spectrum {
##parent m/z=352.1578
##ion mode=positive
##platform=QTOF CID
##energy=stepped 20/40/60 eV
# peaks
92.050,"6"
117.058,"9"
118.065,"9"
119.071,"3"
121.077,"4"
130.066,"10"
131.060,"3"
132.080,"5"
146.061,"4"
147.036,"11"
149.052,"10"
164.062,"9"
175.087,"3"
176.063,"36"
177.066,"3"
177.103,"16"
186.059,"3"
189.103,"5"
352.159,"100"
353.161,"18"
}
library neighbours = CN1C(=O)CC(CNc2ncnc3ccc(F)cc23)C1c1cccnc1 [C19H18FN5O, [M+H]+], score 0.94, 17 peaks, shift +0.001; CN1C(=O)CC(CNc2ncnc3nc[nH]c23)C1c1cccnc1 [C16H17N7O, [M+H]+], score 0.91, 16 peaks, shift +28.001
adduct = [M+H]+
candidate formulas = C21H22ClN3 (+0.8 ppm), C19H18FN5O (+2.8 ppm), C13H25F4NO3S (+4.0 ppm), C15H24ClF2N3O2 (-5.7 ppm), C18H22FNO5 (+6.6 ppm); 53 CHNOPSFCl formulas within 10 ppm
formula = C19H18FN5O
fragments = 177.103 C10H13N2O+, 176.063 C9H7FN3+, 149.052 C8H6FN2+, 147.036 C8H4FN2+, 118.065 C8H8N+
name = (4S,5R)-4-{[(5-fluoroquinazolin-4-yl)amino]methyl}-1-methyl-5-(pyridin-3-yl)pyrrolidin-2-one
smiles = CN1C(=O)CC(CNc2ncnc3cccc(F)c23)C1c1cccnc1
